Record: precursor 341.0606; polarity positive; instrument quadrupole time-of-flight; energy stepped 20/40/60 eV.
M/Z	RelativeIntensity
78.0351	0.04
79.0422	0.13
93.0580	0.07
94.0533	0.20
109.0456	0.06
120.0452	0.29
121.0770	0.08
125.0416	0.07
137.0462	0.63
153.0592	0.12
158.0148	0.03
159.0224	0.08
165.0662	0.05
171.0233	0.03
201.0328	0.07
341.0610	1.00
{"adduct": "[M+H]+", "precursor_ion": "C14H14FN2O5S+", "fragments": "201.0328 C7H9N2O3S+; 159.0224 C5H7N2O2S+; 109.0456 C7H6F+; 79.0422 C5H5N+", "diagnostic_ions": "109.0456 = fluorobenzyl", "formula": "C14H13FN2O5S", "rdbe": "9", "groups": "carboxylic acid; sulfonamide; benzene ring; pyridine; aryl fluoride", "smiles": "O=S(=O)(NCC(Oc1ccc(F)cc1)C(=O)O)c1cccnc1"}
